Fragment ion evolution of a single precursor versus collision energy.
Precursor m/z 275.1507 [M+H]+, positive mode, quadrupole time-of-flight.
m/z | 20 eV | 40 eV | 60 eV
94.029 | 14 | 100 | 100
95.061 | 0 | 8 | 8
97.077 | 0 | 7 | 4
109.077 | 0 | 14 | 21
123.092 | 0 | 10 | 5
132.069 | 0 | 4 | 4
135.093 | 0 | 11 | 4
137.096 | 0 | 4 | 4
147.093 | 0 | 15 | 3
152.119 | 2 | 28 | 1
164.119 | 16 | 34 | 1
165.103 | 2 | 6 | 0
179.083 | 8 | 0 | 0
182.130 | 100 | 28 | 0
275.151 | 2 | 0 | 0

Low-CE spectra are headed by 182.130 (C9H16N3O+); high-CE spectra are headed by 94.029 (C5H4NO+).
Formula	C14H18N4O2
Smiles	Cc1c(C2OCCC2NC(=O)c2cc[nH]c2)cnn1C
